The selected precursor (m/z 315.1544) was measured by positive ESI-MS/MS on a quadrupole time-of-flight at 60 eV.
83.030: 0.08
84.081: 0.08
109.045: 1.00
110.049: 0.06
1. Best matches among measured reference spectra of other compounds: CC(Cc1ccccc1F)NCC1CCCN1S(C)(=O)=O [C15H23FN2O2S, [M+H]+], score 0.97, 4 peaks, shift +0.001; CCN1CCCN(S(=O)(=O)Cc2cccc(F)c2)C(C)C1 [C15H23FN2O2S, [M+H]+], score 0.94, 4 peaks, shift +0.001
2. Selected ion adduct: [M+H]+
3. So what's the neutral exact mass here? 314.1464
4. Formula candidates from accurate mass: C16H27O2PS (+0.6 ppm), C15H23FN2O2S (+2.2 ppm), C10H18F4N6O (-2.2 ppm), C10H19ClN10 (-3.6 ppm), C10H21F3N6S (-9.3 ppm); 38 CHNOPSFCl formulas within 10 ppm
5. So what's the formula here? C15H23FN2O2S
6. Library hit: [1-(2-fluorophenyl)propyl]({[(2R)-1-methanesulfonylpyrrolidin-2-yl]methyl})amine
7. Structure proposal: C(C)C(NCC1CCCN1S(C)(=O)=O)c1ccccc1F
